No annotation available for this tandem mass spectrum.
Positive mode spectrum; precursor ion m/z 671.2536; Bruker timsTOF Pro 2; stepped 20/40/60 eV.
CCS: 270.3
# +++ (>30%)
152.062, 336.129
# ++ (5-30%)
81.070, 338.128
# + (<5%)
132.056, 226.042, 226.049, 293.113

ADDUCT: [2M+H]+
FORMULA: C15H18FN5OS
SMILES: O=C(CSCC1CCCC1)Nc1cc(-n2cnnn2)ccc1F
NAME: 2-[(cyclopentylmethyl)sulfanyl]-N-[2-fluoro-5-(1H-1,2,3,4-tetrazol-1-yl)phenyl]acetamide
